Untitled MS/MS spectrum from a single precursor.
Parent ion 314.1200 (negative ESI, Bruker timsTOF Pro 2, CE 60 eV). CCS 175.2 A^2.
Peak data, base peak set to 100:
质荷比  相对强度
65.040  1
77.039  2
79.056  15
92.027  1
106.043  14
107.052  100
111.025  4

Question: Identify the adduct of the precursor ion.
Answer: [M-H]-
Question: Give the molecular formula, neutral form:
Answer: C18H18FNO3
Question: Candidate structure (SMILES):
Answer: O=C(Cc1cccc(O)c1)NC1CCCOc2c(F)cccc21
